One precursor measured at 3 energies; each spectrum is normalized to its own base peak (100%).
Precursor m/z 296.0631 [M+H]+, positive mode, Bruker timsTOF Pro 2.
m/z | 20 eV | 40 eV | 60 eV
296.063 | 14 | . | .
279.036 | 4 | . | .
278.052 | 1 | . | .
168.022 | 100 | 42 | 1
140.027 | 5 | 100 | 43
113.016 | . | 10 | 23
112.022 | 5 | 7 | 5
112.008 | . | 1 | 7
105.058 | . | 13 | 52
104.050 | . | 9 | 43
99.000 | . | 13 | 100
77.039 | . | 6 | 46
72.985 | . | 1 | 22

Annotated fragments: 140.027 C7H7ClN+, 113.016 C6H6Cl+, 105.058 C7H7N+, 104.050 C7H6N+, 77.039 C6H5+. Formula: C13H14ClN3OS. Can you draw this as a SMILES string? c1(C)csc(CNC(=O)c2cc(NC)ccc2Cl)n1.
